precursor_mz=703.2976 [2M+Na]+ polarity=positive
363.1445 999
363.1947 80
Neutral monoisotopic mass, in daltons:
340.1535
Top-ranked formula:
C18H20N4O3
What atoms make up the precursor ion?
C36H40N8NaO6+
Instrument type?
Bruker timsTOF Pro 2
Energy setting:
20 eV
Collision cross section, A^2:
262.2
